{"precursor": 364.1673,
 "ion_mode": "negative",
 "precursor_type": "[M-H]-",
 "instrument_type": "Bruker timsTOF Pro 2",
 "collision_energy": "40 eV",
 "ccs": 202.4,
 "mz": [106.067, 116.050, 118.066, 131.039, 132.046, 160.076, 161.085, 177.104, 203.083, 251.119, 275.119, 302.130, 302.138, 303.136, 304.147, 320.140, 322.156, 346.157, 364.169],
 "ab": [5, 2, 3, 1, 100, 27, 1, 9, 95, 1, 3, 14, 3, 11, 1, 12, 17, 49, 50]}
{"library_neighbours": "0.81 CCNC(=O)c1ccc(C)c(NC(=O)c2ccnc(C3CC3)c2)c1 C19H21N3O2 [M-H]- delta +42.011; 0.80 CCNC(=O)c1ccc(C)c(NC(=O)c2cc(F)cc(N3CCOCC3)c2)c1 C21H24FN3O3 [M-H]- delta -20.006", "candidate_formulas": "C21H23N3O3 (+1.7 ppm), C19H20FN7 (-5.1 ppm), C16H32ClN3S2 (+5.4 ppm), C17H29ClFNO4 (-6.4 ppm), C18H27N3O3S (-7.5 ppm); 55 CHNOPSFCl formulas within 10 ppm", "formula": "C21H23N3O3", "groups": "amide; benzene ring", "smiles": "c1(C(=O)Nc2cc(C(=O)NCC)ccc2C)ccc2c(c1)CCN2C(C)=O"}
